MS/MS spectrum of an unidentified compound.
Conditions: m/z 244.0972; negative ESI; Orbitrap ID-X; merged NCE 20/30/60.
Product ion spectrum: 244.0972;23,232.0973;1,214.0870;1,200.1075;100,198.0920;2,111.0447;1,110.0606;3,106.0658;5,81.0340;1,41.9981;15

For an [M-H]- ion, the uncharged species has mass 244.0972 + 1.0073 = 245.1045 Da.
Got 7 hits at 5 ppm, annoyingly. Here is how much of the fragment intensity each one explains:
C9H16ClN5O +0.6 ppm, 20%
C8H16N5O2P +1.3 ppm, 21%
C14H15NO3 -2.9 ppm, 100%
C6H17ClFN5O2 -4.1 ppm, 84%
C14H15NO3 (-2.9 ppm, RDBE 8) gives the best fit to the product ions.
Fragment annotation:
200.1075 C13H14NO-, loss of carbon dioxide (CO2)
110.0606 C6H8NO-, loss of C8H6O2
106.0658 C7H8N-, loss of C7H6O3
41.9981 CNO-, loss of C13H14O2; cyanate
Substructure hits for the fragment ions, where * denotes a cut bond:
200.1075 *c1cc(NC(=O)C2CC=CC2)ccc1C
110.0606 *NC(=O)C1CC=CC1
106.0658 *Nc1ccc(C)c(*)c1
Assigned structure Cc1ccc(NC(=O)C2CC=CC2)cc1C(=O)O; molecular formula C14H15NO3.
